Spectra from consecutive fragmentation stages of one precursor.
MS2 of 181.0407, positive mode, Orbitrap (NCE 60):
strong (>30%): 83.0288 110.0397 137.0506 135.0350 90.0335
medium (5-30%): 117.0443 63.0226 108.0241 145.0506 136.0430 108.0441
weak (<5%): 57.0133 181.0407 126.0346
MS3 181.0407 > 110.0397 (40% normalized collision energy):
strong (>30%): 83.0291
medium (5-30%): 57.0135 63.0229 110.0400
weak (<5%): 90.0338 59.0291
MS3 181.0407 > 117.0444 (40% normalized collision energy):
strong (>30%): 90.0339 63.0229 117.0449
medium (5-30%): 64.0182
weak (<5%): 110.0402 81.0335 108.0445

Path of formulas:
C8H6FN2O2+ -(CHFO2)-> C7H5N2+
ADDUCT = [M+H]+
FORMULA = C8H5FN2O2
SMILES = O=C(O)c1cc2nc[nH]c2cc1F
NAME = 5-fluoro-1H-1,3-benzodiazole-6-carboxylic acid
